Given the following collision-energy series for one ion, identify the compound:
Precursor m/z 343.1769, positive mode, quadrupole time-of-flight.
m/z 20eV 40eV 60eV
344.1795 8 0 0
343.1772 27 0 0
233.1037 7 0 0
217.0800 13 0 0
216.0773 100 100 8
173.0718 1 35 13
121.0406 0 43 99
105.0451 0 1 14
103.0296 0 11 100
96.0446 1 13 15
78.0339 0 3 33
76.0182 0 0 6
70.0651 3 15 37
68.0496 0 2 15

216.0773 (C11H10N3O2+) dominates at low energy and 103.0296 (C6H3N2+) at high energy.
{"adduct": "[M+H]+", "fragments": "216.0773 C11H10N3O2+, 173.0718 C10H9N2O+, 121.0406 C6H5N2O+, 105.0451 C6H5N2+, 103.0296 C6H3N2+, 96.0446 C5H6NO+, 78.0339 C5H4N+, 70.0651 C4H8N+", "formula": "C18H22N4O3", "smiles": "N#Cc1ccc(OC2CCN(C(=O)NC3CC34CCOCC4)C2)nc1", "name": "3-[(5-cyanopyridin-2-yl)oxy]-N-{6-oxaspiro[2.5]octan-1-yl}pyrrolidine-1-carboxamide"}
